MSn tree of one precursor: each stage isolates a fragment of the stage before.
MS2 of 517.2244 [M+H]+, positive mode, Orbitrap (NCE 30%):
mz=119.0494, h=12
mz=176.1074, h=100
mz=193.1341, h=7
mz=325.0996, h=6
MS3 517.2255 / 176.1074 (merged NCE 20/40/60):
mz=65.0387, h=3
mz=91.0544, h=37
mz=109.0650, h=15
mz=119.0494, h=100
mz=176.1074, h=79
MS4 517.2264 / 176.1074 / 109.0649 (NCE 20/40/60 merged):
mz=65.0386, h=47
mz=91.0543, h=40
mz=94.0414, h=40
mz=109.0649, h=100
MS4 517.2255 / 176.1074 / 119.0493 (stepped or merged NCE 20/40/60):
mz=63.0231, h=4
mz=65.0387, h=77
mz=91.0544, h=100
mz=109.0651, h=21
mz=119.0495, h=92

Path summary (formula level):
C31H34ClN2O3+, minus C20H20ClNO2 gives C11H14NO+, minus C3H7N gives C8H7O+
Formula: C31H33ClN2O3
Smiles: Cc1ccc(C(=O)N(CCCN)C(c2oc3cc(Cl)ccc3c(=O)c2Cc2ccccc2)C(C)C)cc1
